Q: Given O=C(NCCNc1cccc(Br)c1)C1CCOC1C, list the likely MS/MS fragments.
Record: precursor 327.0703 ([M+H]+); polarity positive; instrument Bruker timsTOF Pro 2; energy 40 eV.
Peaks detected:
m/z=69.0340 | intensity=4; m/z=112.0762 | intensity=100; m/z=118.0655 | intensity=3; m/z=119.0733 | intensity=4; m/z=156.1024 | intensity=22; m/z=197.9921 | intensity=8; m/z=266.0185 | intensity=3
CCS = 169.0
